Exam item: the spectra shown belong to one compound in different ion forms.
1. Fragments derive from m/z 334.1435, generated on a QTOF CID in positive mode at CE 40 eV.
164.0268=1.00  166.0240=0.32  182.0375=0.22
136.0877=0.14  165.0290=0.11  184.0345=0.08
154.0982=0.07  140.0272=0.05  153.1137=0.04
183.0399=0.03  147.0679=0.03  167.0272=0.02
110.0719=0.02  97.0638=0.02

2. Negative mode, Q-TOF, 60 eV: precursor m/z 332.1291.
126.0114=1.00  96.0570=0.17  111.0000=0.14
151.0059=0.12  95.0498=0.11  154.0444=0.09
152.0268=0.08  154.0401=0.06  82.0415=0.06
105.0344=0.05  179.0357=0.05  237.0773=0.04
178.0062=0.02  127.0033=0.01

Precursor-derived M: 333.1362 from 334.1435 as [M+H]+, 333.1364 from 332.1291 as [M-H]-.
Formula: C16H20ClN5O. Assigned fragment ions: from the [M-H]- precursor, 154.0444 C8H9ClN-, 151.0059 C7H4ClN2-, 126.0114 C6H5ClN-, 111.0000 C6H4Cl-, 96.0570 C4H6N3-. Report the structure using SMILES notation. CCNc1ccc(Cl)cc1C(=O)NC1CCc2nc(C)nn2C1.
